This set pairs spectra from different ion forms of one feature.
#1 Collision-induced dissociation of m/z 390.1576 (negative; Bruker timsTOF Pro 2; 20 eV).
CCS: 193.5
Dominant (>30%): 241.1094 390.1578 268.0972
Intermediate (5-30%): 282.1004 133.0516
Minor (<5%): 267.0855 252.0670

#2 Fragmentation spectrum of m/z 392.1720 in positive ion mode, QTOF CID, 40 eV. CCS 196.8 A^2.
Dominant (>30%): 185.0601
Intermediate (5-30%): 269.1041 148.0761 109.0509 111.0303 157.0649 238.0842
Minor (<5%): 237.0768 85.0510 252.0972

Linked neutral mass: 391.1649 from 390.1576 as [M-H]-, 391.1647 from 392.1720 as [M+H]+
1. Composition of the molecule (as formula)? C21H21N5O3
2. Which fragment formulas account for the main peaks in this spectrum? from the [M-H]- precursor, 282.1004 C14H12N5O2-, 241.1094 C13H13N4O-, 133.0516 C6H5N4-
3. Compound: N-(2-methoxyphenyl)-7-(3-methoxyphenyl)-5-methyl-4H,7H-[1,2,4]triazolo[1,5-a]pyrimidine-6-carboxamide
4. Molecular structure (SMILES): COc1cccc(C2C(C(=O)Nc3ccccc3OC)=C(C)Nc3ncnn32)c1
